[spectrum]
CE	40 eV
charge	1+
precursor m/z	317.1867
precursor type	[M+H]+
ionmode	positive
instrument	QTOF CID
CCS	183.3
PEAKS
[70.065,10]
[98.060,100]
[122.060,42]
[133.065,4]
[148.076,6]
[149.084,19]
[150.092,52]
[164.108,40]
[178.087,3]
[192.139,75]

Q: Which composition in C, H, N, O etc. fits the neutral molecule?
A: C18H24N2O3
Q: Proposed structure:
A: CC(C)Oc1ccc2c(c1)CCCN2C(=O)C1CCCC(=O)N1
